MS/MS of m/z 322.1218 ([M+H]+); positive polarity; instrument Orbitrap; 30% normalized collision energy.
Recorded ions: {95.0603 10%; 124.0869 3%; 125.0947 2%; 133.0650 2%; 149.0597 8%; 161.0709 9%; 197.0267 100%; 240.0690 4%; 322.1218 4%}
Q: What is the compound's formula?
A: C15H19N3O3S
Q: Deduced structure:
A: CC1Cc2cc(S(=O)(=O)N(C)Cc3cnn(C)c3)ccc2O1
